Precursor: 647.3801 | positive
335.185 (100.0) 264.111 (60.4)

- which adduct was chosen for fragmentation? [2M+Na]+
- Elemental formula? C18H24N4O
- Fragment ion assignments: 335.185 C18H24N4NaO+, 264.111 C14H15N3NaO+
- Please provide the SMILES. CN(C(=O)NCc1nccn1CCCc1ccccc1)C1CC1
- Instrument: Bruker timsTOF Pro 2
- Collision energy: 60 eV
- CCS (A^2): 265.2
